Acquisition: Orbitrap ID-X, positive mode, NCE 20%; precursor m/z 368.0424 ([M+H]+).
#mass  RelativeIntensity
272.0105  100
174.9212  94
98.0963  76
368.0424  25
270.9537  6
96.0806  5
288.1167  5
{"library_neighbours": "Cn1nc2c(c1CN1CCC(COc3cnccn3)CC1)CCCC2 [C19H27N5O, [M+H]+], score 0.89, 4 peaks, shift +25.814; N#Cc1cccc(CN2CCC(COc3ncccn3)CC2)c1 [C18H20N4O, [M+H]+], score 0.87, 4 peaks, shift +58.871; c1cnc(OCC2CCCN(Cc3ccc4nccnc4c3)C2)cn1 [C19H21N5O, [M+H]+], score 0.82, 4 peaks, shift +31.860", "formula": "C15H18BrN3OS", "precursor_ion": "C15H19BrN3OS+", "groups": "tertiary amine, piperidine, thiophene, pyrimidine, aryl bromide", "smiles": "Brc1ccc(CN2CCCC(COc3ncccn3)C2)s1"}
